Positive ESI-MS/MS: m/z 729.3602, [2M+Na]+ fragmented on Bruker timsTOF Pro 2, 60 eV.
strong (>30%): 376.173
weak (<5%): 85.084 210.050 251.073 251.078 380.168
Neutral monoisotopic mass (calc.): 353.1852
Identify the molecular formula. C19H23N5O2
